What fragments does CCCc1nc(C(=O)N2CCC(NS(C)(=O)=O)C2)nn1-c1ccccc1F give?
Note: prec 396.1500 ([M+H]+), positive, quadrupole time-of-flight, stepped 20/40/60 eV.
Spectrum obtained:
- 83.030; 5
- 95.030; 3
- 123.036; 3
- 135.036; 28
- 163.031; 4
- 232.089; 68
- 250.100; 7
- 396.151; 100
Collision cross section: 187.9
